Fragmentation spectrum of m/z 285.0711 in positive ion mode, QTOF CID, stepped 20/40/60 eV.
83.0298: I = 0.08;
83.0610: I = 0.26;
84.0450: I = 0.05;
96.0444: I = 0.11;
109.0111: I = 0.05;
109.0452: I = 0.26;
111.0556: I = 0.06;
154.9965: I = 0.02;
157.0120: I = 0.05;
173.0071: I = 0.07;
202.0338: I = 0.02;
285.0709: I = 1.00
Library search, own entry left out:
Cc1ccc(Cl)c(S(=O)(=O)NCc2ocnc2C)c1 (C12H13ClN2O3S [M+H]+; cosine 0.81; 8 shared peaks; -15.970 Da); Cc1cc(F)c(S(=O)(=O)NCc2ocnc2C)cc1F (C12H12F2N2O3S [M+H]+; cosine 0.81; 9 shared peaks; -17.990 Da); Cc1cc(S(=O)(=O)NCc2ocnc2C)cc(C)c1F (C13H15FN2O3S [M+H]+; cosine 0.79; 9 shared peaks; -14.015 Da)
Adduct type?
[M+H]+
Neutral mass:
284.0631
Formula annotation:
C12H13FN2O3S
Write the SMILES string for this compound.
c1cc(F)c(C)c(S(=O)(=O)NCc2ocnc2C)c1
Compound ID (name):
3-fluoro-2-methyl-N-[(4-methyl-1,3-oxazol-5-yl)methyl]benzene-1-sulfonamide
